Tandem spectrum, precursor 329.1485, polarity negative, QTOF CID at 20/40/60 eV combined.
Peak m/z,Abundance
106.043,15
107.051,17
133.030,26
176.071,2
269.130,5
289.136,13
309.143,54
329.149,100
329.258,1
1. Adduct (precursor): [M-H]-
2. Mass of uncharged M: 330.1555
3. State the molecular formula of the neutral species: C16H21F3N2O2
4. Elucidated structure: CC1(C)CN(CC(F)(F)F)CCN1C(=O)Cc1cccc(O)c1
